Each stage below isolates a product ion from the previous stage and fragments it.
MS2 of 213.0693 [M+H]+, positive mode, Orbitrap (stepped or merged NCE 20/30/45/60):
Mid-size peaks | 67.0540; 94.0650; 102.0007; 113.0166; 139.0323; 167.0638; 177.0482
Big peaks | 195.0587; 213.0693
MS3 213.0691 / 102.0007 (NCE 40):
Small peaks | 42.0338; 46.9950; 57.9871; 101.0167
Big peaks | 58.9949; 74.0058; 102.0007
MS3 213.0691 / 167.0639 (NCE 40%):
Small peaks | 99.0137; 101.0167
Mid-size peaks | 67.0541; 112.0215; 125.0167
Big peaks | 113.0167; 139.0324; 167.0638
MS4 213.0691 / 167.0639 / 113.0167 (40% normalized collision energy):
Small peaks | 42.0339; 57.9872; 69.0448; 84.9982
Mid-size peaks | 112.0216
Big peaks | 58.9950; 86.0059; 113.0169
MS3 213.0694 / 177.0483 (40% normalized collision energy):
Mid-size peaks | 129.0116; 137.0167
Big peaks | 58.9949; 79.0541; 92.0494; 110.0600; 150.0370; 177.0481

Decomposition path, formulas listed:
C9H13N2O2S+, minus CH2O2 gives C8H11N2S+, minus C4H6 gives C4H5N2S+
C9H13N2O2S+, minus H4O2 gives C9H9N2S+
Give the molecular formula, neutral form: C9H12N2O2S
Structural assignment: O=C(O)C1CCCN(c2nccs2)C1
Chemical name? 1-(thiazol-2-yl)piperidine-3-carboxylic acid
